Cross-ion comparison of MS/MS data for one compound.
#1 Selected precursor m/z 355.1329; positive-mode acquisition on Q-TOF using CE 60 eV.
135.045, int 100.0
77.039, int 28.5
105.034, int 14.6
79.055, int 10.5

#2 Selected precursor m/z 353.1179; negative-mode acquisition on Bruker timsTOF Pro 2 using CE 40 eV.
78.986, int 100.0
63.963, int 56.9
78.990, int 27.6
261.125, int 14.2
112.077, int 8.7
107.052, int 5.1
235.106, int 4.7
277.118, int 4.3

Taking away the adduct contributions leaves 354.1256 from 355.1329 as [M+H]+; 354.1252 from 353.1179 as [M-H]-.
FORMULA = C16H22N2O5S
FRAGMENTS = from the [M+H]+ precursor, 135.045 C8H7O2+, 105.034 C7H5O+, 79.055 C6H7+, 77.039 C6H5+
NAME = 2-{[(1,3-dioxaindan-5-yl)methyl](ethyl)amino}-N-(1,1-dioxo-1lambda6-thiolan-3-yl)acetamide
SMILES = C(C)N(CC(=O)NC1CCS(=O)(=O)C1)Cc1ccc2c(c1)OCO2
